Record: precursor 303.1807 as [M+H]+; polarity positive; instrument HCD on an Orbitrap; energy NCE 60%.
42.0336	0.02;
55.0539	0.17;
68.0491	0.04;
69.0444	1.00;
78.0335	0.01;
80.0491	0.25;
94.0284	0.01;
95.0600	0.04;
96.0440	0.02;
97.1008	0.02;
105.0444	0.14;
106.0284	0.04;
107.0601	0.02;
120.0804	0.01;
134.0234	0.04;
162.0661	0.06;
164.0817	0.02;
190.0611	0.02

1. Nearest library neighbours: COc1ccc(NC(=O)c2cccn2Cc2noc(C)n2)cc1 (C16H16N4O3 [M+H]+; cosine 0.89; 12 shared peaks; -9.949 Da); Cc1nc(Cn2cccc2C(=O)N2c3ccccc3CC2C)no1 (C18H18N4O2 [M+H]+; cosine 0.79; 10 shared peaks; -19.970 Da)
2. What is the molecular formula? C16H22N4O2
3. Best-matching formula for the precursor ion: C16H23N4O2+
4. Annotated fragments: 162.0661 C8H8N3O+, 105.0444 C6H5N2+, 80.0491 C5H6N+, 69.0444 C3H5N2+, 55.0539 C4H7+
5. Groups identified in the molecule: amide
6. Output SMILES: Cc1nc(Cn2cccc2C(=O)NC2CCCCCC2)no1
